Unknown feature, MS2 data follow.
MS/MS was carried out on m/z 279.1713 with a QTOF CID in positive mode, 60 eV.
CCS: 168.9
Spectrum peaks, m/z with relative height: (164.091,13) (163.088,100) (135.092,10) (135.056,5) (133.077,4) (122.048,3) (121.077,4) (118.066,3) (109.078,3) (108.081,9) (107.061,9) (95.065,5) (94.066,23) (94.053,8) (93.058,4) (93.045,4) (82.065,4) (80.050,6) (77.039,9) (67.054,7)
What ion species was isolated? [M+H]+
What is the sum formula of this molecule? C15H22N2O3
Which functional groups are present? ester, imidazole
Q: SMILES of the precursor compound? Cc1nc(C(=O)OCC2CCCCO2)c2n1CCCC2
